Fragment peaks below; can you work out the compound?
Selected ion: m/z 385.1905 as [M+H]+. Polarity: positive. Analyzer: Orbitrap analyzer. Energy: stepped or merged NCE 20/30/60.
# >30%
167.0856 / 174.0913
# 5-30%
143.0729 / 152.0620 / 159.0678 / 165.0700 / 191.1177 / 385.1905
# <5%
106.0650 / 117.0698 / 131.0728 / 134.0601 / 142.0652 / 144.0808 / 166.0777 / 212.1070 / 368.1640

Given [M+H]+, one obtains M = 385.1905 - 1.0073 = 384.1832 Da.
Q: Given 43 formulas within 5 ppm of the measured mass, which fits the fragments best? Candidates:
C15H22F2N8O2 -0.4 ppm, 97%
C25H24N2O2 -1.4 ppm, 100%
C16H26FN6O2P -1.7 ppm, 100%
C18H21FN8O +2.6 ppm, 99%
C22H25FN2O3 -4.4 ppm, 99%
Coverage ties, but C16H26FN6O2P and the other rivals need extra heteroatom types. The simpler C25H24N2O2 is right (-1.4 ppm; RDBE 15).
How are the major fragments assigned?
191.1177 C11H15N2O+, loss of C14H10O
174.0913 C11H12NO+, loss of C14H13NO
167.0856 C13H11+, loss of C12H14N2O2
159.0678 C10H9NO+, loss of C15H16NO
143.0729 C10H9N+, loss of C15H16NO2
Suggested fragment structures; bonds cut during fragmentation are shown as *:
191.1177 *NCCc1c[nH]c2ccc(OC)cc12
174.0913 *CCc1c[nH]c2ccc(OC)cc12
167.0856 *C(c1ccccc1)c1ccccc1
159.0678 *Cc1c[nH]c2ccc(OC)cc12
ID: COc1ccc2[nH]cc(CCNC(=O)C(c3ccccc3)c3ccccc3)c2c1  FORMULA: C25H24N2O2
